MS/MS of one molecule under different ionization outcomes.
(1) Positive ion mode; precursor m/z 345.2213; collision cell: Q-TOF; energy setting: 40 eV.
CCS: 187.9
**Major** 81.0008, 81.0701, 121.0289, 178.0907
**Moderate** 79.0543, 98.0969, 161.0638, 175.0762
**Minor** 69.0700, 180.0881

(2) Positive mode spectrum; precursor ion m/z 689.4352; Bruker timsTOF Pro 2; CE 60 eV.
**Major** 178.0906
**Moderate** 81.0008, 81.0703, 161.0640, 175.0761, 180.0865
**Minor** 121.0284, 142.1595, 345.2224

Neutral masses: 344.2140 from 345.2213 as [M+H]+, 344.2140 from 689.4352 as [2M+H]+.
formula	C17H32N2O3S
fragments	from the [M+H]+ precursor, 178.0907 C7H16NO2S+, 161.0638 C7H13O2S+, 81.0701 C6H9+, 81.0008 CH5O2S+, 79.0543 C6H7+
smiles	CCC1CCCCC1CNC(=O)NC1CCC(S(C)(=O)=O)CC1
name	3-[(2-ethylcyclohexyl)methyl]-1-[(1s,4s)-4-methanesulfonylcyclohexyl]urea
